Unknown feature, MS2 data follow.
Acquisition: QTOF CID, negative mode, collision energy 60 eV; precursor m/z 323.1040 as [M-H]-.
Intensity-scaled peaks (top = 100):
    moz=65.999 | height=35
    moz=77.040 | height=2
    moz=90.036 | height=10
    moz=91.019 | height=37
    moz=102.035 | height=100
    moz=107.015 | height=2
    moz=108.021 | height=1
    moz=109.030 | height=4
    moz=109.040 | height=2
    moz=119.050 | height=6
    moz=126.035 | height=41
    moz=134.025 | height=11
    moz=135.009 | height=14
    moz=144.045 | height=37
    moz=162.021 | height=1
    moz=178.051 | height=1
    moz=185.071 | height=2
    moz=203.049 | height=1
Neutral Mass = 324.1110
Fragments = 144.045 C9H6NO-, 135.009 C7H3O3-, 134.025 C7H4NO2-, 126.035 C9H4N-, 102.035 C7H4N-, 91.019 C6H3O-, 90.036 C6H4N-, 65.999 C3NO-
Formula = C18H16N2O4
Rdbe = 12
Groups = amide, phenol, benzene ring
Smiles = CC(NC(=O)c1ccc(O)cc1O)c1ncc(-c2ccccc2)o1
